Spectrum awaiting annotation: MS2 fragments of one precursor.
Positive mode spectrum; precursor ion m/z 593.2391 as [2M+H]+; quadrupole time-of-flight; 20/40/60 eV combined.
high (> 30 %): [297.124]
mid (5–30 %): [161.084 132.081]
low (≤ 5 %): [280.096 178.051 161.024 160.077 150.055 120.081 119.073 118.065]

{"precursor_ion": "C34H33N4O6+", "formula": "C17H16N2O3", "groups": "amide; benzene ring", "smiles": "NC(=O)c1ccc(OCC(=O)N2CCc3ccccc32)cc1"}
